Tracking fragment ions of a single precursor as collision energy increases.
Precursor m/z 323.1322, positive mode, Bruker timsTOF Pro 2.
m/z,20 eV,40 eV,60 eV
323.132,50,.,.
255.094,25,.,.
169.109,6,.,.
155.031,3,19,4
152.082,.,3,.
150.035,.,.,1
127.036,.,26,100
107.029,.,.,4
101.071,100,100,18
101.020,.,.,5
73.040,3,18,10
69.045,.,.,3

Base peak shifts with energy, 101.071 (C4H9N2O+) first, then 127.036 (C7H5F2+) at the top of the ramp.
Question: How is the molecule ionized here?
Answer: [M+H]+
Question: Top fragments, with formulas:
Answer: 255.094 C12H13F2N2O2+; 155.031 C8H5F2O+; 127.036 C7H5F2+; 101.071 C4H9N2O+; 73.040 C2H5N2O+
Question: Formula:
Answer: C15H16F2N4O2
Question: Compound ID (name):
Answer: 3-(4,6-difluoro-2,3-dihydro-1-benzofuran-3-yl)-1-[3-(1H-imidazol-1-yl)propyl]urea
Question: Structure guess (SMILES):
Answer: O=C(NCCCn1ccnc1)NC1COc2cc(F)cc(F)c21
